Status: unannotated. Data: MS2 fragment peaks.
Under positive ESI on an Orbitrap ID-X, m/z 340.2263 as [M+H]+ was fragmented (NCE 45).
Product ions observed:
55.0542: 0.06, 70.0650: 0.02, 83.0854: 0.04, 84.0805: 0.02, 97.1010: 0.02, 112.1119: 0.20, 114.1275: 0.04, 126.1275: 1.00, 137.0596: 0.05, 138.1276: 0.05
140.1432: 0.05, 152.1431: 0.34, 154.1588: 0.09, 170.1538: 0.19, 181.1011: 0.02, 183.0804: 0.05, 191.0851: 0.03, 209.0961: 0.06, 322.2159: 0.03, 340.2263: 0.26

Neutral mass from [M+H]+: 340.2263 - 1.0073 = 339.2190 Da.
Exam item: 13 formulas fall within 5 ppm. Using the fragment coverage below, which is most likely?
C12H27F2N7O2 -1.2 ppm, 91%
C17H29F4NO +1.5 ppm, 89%
C22H29NO2 -2.4 ppm, 99%
C13H31FN5O2P -2.7 ppm, 98%
With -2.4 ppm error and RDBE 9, C22H29NO2 fits the fragments better than the alternatives.
Explaining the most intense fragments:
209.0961 C15H13O+, loss of C7H17NO
183.0804 C13H11O+, loss of C9H19NO
170.1538 C10H20NO+, loss of C12H10O
154.1588 C10H20N+, loss of C12H10O2
152.1431 C10H18N+, loss of C12H12O2
137.0596 C8H9O2+, loss of C14H21N
126.1275 C8H16N+, loss of C14H14O2
112.1119 C7H14N+, loss of C15H16O2
55.0542 C4H7+, loss of C18H23NO2
Portions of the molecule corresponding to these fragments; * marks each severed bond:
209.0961 *CC(*)COc1ccc(-c2ccccc2)cc1
183.0804 *COc1ccc(-c2ccccc2)cc1
170.1538 *CC(O)CN1CC(C)CC(C)C1
154.1588 *CC(*)CN1CC(C)CC(C)C1
Confirmed: CC1CC(C)CN(CC(O)COc2ccc(-c3ccccc3)cc2)C1 (C22H29NO2).
